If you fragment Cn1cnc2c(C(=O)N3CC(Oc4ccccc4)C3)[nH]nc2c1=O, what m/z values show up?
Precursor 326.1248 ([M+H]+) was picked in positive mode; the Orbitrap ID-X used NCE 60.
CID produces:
42.0337: 16 <C2H4N+>, 79.0539: 5 <C6H7+>, 84.0805: 3, 92.0128: 3, 105.0696: 12 <C8H9+>, 107.0489: 7 <C7H7O+>, 158.0600: 3 <C10H8NO+>, 195.0513: 100
